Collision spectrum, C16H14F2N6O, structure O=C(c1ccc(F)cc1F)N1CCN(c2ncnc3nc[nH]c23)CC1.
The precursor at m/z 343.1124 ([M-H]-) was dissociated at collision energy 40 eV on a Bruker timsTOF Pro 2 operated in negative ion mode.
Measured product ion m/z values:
mass | 92.025 | 93.015 | 113.021 | 134.047 | 158.047 | 160.063 | 174.078 | 186.079 | 343.113
I | 4 | 2 | 5 | 3 | 6 | 100 | 3 | 35 | 15
ion | - | - | C6H3F2- | C5H4N5- | C7H4N5- | C7H6N5- | C8H8N5- | C9H8N5- | C16H13F2N6O-
